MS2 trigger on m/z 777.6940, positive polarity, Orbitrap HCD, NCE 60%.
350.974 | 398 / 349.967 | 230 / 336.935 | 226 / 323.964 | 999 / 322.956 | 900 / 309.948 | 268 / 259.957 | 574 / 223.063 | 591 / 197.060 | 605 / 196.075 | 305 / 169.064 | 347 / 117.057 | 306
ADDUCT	[M+H]+
FORMULA	C15H11I4NO4
FRAGMENTS	259.957 C8H7INO+
GROUPS	carboxylic acid; phenol; primary amine; benzene ring
SMILES	NC(Cc1cc(I)c(Oc2cc(I)c(O)c(I)c2)c(I)c1)C(=O)O
NAME	D-Thyroxine
REPORTED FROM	Homo sapiens
